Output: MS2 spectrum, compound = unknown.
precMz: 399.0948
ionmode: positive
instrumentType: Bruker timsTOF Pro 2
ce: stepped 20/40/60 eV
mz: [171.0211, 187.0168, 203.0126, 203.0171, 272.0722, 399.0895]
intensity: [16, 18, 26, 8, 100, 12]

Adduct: [M+H]+
Formula: C13H17F3N4O5S
Smiles: Cn1cc(S(=O)(=O)N2CCCC2C(=O)NCC(F)(F)F)c(=O)n(C)c1=O
